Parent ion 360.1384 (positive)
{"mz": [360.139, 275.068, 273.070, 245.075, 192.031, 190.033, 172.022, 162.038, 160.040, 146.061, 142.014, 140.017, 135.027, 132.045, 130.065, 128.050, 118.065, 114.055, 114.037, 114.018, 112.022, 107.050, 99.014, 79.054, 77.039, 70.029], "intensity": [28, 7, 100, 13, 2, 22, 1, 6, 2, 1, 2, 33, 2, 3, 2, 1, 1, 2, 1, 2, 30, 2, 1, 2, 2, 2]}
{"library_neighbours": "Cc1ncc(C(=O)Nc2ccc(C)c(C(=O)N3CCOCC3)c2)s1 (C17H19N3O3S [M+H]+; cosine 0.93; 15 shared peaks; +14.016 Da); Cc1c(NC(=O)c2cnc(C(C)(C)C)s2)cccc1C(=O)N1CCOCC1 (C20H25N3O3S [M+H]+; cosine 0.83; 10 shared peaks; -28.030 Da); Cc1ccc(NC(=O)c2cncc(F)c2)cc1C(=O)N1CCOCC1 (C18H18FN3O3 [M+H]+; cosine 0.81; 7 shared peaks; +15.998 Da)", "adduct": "[M+H]+", "candidate_formulas": "C18H19ClFN5 (-0.5 ppm), C18H21N3O3S (+2.1 ppm), C11H24ClFN5O3P (+6.1 ppm); 79 CHNOPSFCl formulas within 10 ppm", "formula": "C18H21N3O3S", "fragments": "273.070 C14H13N2O2S+, 245.075 C13H13N2OS+, 140.017 C6H6NOS+, 132.045 C8H6NO+, 112.022 C5H6NS+", "smiles": "CCc1ncc(C(=O)Nc2ccc(C)c(C(=O)N3CCOCC3)c2)s1", "name": "2-ethyl-N-[4-methyl-3-(morpholine-4-carbonyl)phenyl]-1,3-thiazole-5-carboxamide", "instrument": "Bruker timsTOF Pro 2", "collision_energy": "20/40/60 eV combined", "ccs": "188.8"}
